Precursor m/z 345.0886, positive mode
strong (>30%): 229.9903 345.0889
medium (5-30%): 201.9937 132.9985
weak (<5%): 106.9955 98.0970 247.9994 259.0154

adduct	[M+H]+
formula	C15H15F3N2O2S
groups	amide; alcohol; benzene ring; pyrrolidine; thiazole; trifluoromethyl
smiles	O=C(c1cccc2sc(C(F)(F)F)nc12)N1CCC(CCO)C1
instrument	Bruker timsTOF Pro 2
collision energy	20/40/60 eV combined
ccs	171.2
